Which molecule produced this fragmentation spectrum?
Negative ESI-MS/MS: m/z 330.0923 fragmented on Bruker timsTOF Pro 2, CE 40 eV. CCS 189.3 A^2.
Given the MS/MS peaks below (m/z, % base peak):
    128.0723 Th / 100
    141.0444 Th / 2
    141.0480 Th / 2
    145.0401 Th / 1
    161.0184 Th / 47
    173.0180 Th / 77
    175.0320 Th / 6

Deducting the [M-H]- adduct from the precursor gives 330.0923 + 1.0073 = 331.0996 Da.
Of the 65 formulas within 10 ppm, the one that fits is C16H17N3O3S (+1.6 ppm, RDBE 10).
Taking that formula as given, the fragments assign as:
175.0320 C9H7N2S-, loss of C7H9NO3
173.0180 C9H5N2S-, loss of C7H11NO3
161.0184 C8H5N2S-, loss of C8H11NO3
128.0723 C6H10NO2-, loss of C10H6N2OS
Pieces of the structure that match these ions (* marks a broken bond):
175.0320 *CSc1ncnc2ccccc12
173.0180 *CSc1ncnc2ccccc12
161.0184 *Sc1ncnc2ccccc12
128.0723 *N1CCC(C(=O)O)CC1
We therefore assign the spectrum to O=C(O)C1CCN(C(=O)CSc2ncnc3ccccc23)CC1, a compound of formula C16H17N3O3S.
